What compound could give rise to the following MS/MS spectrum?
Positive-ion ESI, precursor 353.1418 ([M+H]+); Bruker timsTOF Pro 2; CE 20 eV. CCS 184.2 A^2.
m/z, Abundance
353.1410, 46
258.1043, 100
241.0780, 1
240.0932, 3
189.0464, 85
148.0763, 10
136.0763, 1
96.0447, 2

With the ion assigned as [M+H]+, the free molecule has mass 353.1418 - 1.0073 = 352.1345.
Formula: C19H17FN4O2, +2.8 ppm, RDBE 13 (one of 80 candidates at 10 ppm).
Formulas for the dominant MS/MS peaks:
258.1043 C14H13FN3O+, loss of C5H5NO
189.0464 C10H6FN2O+, loss of C9H12N2O
Structural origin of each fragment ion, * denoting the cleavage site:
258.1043 *C1CCN(C(=O)c2ccn(-c3ccccc3F)n2)C1
189.0464 *C(=O)c1ccn(-c2ccccc2F)n1
Output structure O=C(c1ccn(-c2ccccc2F)n1)N1CCC(Oc2ccccn2)C1, formula C19H17FN4O2.
